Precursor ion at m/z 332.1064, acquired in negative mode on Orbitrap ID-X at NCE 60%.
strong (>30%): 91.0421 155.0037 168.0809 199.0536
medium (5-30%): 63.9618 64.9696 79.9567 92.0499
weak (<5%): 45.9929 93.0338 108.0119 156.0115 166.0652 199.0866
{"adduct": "[M-H]-", "formula": "C16H19N3O3S", "smiles": "CN(C)S(=O)(=O)N(CC(=O)Nc1ccccc1)c1ccccc1"}
